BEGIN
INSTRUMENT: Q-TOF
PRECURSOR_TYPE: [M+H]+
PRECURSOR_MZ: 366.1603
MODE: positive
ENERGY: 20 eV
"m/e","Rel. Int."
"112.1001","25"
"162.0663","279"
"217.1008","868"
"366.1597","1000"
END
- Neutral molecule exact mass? 365.1522
- Which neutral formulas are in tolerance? C13H24FN5O4S (-0.8 ppm), C16H23N5O3S (+2.4 ppm), C15H26Cl2FN5 (-5.2 ppm), C11H23F4N5O2S (+5.9 ppm), C14H22F3N5OS (+9.1 ppm); 69 CHNOPSFCl formulas within 10 ppm
- What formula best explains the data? C16H23N5O3S
- Give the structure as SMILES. Cn1cc(-c2cc(CN3CCCN(S(=O)(=O)C4CC4)CC3)on2)cn1
